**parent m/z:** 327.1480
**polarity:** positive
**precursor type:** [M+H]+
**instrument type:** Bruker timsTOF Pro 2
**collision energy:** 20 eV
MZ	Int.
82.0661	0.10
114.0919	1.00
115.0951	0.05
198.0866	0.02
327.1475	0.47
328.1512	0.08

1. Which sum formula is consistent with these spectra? C16H23ClN2O3
2. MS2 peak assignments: 114.0919 C6H12NO+; 82.0661 C5H8N+
3. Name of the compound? (2S,4S)-N-[2-(2-chloro-4-methoxyphenyl)ethyl]-4-methoxy-1-methylpyrrolidine-2-carboxamide
4. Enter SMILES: COc1ccc(CCNC(=O)C2CC(OC)CN2C)c(Cl)c1
